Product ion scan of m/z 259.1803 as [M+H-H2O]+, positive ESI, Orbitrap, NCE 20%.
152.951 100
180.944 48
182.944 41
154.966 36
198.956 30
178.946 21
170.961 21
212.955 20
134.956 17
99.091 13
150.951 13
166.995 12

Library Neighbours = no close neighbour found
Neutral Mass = 276.1838
Formula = C16H24N2O2
